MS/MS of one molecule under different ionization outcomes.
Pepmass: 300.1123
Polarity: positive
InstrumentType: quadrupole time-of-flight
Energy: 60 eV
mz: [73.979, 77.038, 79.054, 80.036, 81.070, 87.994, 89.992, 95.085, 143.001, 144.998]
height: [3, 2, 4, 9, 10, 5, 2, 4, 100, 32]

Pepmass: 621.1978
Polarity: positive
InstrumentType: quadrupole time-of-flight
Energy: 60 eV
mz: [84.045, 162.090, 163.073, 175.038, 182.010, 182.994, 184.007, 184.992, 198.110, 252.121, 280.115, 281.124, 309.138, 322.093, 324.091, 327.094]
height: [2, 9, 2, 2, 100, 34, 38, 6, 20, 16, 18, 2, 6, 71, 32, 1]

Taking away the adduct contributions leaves 299.1050 from 300.1123 as [M+H]+, 299.1043 from 621.1978 as [2M+Na]+.
1. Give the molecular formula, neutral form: C13H18ClN3O3
2. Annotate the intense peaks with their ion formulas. from the [2M+Na]+ precursor, 182.010 C5H6ClN3NaO+; 162.090 C8H13NNaO+
3. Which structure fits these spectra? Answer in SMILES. Cn1cc(Cl)c(C(=O)NC2(CC(=O)O)CCCCC2)n1
4. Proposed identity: 2-[1-(4-chloro-1-methyl-1H-pyrazole-3-amido)cyclohexyl]acetic acid
